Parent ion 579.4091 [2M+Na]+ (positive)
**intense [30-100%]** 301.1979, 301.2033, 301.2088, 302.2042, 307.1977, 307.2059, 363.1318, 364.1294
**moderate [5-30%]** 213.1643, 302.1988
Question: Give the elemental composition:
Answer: C15H26N4O
Question: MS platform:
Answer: Bruker timsTOF Pro 2
Question: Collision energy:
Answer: 40 eV
Question: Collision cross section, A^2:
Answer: 246.7
